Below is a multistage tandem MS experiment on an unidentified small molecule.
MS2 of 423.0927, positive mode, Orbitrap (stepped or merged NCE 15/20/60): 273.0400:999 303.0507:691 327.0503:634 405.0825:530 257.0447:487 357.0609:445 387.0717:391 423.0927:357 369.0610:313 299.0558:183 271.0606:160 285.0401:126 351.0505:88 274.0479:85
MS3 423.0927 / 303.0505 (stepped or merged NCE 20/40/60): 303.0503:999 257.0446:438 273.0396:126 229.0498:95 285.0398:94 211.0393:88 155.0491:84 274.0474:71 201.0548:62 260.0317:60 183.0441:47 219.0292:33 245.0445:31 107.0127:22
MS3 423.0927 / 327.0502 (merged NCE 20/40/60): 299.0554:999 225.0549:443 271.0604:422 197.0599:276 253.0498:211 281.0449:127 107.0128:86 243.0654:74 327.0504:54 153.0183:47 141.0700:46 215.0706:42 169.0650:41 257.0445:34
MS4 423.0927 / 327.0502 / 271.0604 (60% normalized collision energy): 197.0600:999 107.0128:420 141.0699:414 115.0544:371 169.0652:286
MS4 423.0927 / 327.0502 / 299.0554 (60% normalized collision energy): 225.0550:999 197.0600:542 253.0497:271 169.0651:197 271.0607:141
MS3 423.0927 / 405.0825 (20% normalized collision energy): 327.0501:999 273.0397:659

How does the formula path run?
C19H19O11+, minus C4H8O4 gives C15H11O7+
C19H19O11+, minus C2H8O4 gives C17H11O7+, minus C2O2 gives C15H11O5+
C19H19O11+, minus C2H8O4 gives C17H11O7+, minus CO gives C16H11O6+
C19H19O11+, minus H2O gives C19H17O10+
1. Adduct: [M+H]+
2. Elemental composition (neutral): C19H18O11
3. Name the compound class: Benzopyrans / 1-benzopyrans
4. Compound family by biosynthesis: Shikimates and Phenylpropanoids > Xanthones
5. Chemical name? Mangiferin
6. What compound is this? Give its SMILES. O=c1c2cc(O)c(O)cc2oc2cc(O)c(C3OC(CO)C(O)C(O)C3O)c(O)c12
7. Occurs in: Mangifera indica, Salacia reticulata, Hypericum sampsonii, Hypericum perforatum and 94 more
